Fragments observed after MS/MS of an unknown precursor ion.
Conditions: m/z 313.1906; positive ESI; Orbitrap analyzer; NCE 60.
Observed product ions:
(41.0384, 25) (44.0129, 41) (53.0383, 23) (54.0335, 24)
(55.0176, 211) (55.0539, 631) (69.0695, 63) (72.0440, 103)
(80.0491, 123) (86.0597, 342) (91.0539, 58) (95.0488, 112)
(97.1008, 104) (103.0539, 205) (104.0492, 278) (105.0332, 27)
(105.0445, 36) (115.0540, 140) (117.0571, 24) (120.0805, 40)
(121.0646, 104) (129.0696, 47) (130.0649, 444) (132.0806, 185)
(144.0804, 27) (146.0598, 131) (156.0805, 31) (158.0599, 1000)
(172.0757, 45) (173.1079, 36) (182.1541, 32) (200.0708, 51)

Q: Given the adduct [M+H]+, what is the neutral mass? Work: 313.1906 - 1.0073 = 312.1833 Da.
Against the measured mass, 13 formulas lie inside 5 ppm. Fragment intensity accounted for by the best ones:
C14H25ClN6 +1.3 ppm, 63%
C19H24N2O2 -1.5 ppm, 99%
C10H26FN6O2P -1.8 ppm, 58%
C12H21FN8O +3.5 ppm, 76%
Fragment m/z 200.0708 (C12H10NO2+) is derivable from C19H24N2O2 only; C12H21FN8O lacks the atoms for it.
With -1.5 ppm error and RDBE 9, C19H24N2O2 fits the fragments better than the alternatives.
Fragment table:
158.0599 C10H8NO+, loss of C9H17NO
146.0598 C9H8NO+, loss of C10H17NO
132.0806 C9H10N+, loss of C10H15NO2
130.0649 C9H8N+, loss of C10H17NO2
86.0597 C4H8NO+, loss of C15H17NO
55.0539 C4H7+, loss of C15H18N2O2
55.0176 C3H3O+, loss of C16H22N2O
Candidate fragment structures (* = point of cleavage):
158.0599 *Cc1conc1-c1ccccc1
146.0598 *c1conc1-c1ccccc1
86.0597 *CCC(=O)NC*
55.0176 *CCC(*)=O
The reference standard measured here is N-(CYCLOHEXYLMETHYL)-3-(3-PHENYL-1,2-OXAZOL-4-YL)PROPANAMIDE, C19H24N2O2, O=C(CCc1conc1-c1ccccc1)NCC1CCCCC1.
